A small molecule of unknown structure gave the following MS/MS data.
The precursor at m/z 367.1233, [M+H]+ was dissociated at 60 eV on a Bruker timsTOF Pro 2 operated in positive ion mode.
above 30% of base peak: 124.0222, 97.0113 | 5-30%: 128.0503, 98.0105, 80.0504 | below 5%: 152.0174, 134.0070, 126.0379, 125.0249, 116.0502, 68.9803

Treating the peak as [M+H]+ leaves a neutral of 367.1233 - 1.0073 = 366.1160 Da.
Elemental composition C19H18N4O2S (+2.7 ppm, RDBE 13), picked from 121 formulas within 10 ppm.
Key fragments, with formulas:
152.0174 C7H6NOS+, loss of C12H13N3O
128.0503 C9H6N+, loss of C10H13N3O2S
124.0222 C6H6NS+, loss of C13H13N3O2
Structural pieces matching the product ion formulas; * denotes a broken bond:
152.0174 *C(=O)c1scnc1C1CC1
128.0503 *c1cc(*)c2ccccc2n1
124.0222 *c1scnc1C1CC1
Hit: 2-(4-cyclopropyl-1,3-thiazole-5-amido)-N-ethylquinoline-4-carboxamide, C19H18N4O2S, CCNC(=O)c1cc(NC(=O)c2scnc2C2CC2)nc2ccccc12
Positional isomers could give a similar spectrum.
